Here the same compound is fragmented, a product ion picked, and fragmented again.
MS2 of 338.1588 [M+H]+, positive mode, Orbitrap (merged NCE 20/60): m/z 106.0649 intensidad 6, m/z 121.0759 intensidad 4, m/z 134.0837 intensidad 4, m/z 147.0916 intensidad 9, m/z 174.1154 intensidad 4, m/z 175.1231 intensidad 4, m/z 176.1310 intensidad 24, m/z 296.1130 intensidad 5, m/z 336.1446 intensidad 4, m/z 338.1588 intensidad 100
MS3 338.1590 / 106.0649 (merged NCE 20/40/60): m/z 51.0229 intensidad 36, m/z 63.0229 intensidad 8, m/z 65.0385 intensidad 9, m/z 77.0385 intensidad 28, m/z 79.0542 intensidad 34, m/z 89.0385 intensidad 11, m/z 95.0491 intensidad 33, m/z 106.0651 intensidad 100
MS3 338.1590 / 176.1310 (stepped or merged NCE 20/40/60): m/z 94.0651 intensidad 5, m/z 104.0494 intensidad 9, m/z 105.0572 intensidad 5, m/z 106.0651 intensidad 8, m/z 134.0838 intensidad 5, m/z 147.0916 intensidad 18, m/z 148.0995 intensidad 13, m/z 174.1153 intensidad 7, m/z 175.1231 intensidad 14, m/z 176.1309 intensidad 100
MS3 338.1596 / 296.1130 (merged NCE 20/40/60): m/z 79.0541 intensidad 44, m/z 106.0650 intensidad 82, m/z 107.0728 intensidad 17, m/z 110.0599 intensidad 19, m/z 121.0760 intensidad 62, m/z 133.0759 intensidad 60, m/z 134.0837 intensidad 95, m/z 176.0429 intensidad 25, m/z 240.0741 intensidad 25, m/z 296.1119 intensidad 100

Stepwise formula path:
C16H19F3N5+, minus C9H11F3N4 gives C7H8N+
C16H19F3N5+, minus C3H6 gives C13H13F3N5+
{"formula": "C16H18F3N5", "smiles": "Cc1cc(CNc2nccc(C(F)(F)F)n2)cc(N2CCCC2)n1"}
